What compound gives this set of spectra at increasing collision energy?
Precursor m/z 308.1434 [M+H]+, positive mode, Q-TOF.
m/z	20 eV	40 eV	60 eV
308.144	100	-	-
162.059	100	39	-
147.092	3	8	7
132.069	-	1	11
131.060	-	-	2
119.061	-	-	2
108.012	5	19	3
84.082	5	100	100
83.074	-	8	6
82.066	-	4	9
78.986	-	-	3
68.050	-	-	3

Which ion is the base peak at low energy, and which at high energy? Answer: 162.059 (C6H12NO2S+) and 84.082 (C5H10N+), respectively.
Question: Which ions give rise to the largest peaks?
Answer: 162.059 C6H12NO2S+, 132.069 C8H8N2+, 108.012 C2H6NO2S+, 84.082 C5H10N+
Question: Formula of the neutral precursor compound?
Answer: C15H21N3O2S
Question: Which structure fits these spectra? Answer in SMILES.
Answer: CCc1nc2ccccc2n1C1CCCN(S(C)(=O)=O)C1
